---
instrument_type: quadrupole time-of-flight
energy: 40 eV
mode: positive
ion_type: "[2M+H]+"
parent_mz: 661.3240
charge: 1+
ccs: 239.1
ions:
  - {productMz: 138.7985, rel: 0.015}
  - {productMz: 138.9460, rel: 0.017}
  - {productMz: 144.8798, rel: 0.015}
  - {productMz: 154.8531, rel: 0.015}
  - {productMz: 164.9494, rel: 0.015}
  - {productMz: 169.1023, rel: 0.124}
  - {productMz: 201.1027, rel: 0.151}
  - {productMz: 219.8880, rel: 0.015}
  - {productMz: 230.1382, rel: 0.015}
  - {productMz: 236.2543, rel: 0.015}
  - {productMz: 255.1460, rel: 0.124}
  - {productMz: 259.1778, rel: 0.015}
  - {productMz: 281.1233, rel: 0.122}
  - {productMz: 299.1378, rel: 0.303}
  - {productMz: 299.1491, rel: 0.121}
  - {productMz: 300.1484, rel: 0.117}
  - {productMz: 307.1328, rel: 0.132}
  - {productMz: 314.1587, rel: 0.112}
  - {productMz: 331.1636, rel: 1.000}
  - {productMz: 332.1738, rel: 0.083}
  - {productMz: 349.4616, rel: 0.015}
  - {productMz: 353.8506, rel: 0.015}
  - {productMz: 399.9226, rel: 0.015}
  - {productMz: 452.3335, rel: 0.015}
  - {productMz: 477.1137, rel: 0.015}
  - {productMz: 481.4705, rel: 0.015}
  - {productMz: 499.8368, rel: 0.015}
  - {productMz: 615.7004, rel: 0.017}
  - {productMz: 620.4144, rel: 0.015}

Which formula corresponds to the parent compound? C18H22N2O4. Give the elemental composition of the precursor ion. C36H45N4O8+. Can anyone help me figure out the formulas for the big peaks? 331.1636 C18H23N2O4+, 299.1378 C17H19N2O3+, 201.1027 C12H13N2O+. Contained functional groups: carboxylic acid, methoxy, benzene ring, pyrazole. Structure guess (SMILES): COCc1cccc(Cn2cc(C3OCCCC3C(=O)O)cn2)c1.
